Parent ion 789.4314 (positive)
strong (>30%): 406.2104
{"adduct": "[2M+Na]+", "formula": "C22H29N3O3", "precursor_ion": "C44H58N6NaO6+", "instrument": "Bruker timsTOF Pro 2", "collision_energy": "20/40/60 eV combined", "ccs": "278.7"}
